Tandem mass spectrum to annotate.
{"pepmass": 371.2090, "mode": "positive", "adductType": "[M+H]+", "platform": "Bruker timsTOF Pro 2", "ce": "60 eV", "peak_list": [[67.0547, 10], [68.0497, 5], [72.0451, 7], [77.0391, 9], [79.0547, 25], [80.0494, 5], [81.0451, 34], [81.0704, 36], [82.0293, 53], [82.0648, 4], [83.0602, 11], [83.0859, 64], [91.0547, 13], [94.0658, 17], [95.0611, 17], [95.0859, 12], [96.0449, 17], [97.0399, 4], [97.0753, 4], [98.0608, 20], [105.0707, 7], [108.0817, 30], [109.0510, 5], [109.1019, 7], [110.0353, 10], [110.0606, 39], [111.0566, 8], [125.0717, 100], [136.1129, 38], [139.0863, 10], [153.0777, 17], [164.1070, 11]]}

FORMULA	C20H26N4O3
SMILES	COc1ccc2c(c1)OCCN(C(=O)c1nnn(CC3CCCC3)c1C)C2
